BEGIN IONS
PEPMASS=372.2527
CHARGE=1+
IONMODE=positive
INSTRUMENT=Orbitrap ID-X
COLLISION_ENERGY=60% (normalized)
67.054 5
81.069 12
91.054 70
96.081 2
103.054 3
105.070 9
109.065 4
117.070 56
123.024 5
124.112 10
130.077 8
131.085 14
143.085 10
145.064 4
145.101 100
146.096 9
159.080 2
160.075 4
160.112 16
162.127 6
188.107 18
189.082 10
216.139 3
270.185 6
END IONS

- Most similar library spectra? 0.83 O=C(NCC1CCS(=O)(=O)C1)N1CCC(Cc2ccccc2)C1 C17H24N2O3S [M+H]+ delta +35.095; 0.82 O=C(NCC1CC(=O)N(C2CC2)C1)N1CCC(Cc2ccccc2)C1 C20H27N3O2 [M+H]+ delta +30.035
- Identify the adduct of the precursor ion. [M+H]+
- What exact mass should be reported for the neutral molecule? 371.2460
- Which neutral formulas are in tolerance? C13H31F2N7O3 (-0.6 ppm), C23H33NO3 (-1.7 ppm), C21H32F3NO (+4.9 ppm); 13 CHNOPSFCl formulas within 5 ppm
- MolecularFormula: C23H33NO3
- Identify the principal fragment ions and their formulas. 188.107 C12H14NO+, 160.112 C11H14N+, 145.101 C11H13+, 143.085 C11H11+, 131.085 C10H11+, 117.070 C9H9+, 91.054 C7H7+, 81.069 C6H9+
- Neutral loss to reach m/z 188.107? C11H20O2
- Calculate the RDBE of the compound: 8
- What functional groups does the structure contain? amide, benzene ring, piperidine
- Top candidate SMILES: O=C(C1CCC(OCC2CCCO2)CC1)N1CCC(c2ccccc2)CC1
